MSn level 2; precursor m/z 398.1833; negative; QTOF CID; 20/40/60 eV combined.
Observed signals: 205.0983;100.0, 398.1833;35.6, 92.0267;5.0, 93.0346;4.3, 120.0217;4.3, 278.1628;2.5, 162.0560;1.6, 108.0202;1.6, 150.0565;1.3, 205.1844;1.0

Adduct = [M-H]-
Candidate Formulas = C20H25N5O4 (-0.2 ppm), C12H29N7O6S (+1.4 ppm), C16H33NO8S (-5.3 ppm), C23H27ClFN3 (+7.1 ppm), C15H31ClFN5O2S (+8.7 ppm); 80 CHNOPSFCl formulas within 10 ppm
Formula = C20H25N5O4
Fragments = 205.0983 C11H13N2O2-, 93.0346 C6H5O-, 92.0267 C4H2N3-
Groups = amide, phenol, urea, benzene ring, piperazine, pyrazole
Smiles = C1CCC(Cn2cc(NC(=O)N3CCN(C(=O)c4ccc(O)cc4)CC3)cn2)O1
Name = 4-(4-hydroxybenzoyl)-N-{1-[(oxolan-2-yl)methyl]-1H-pyrazol-4-yl}piperazine-1-carboxamide
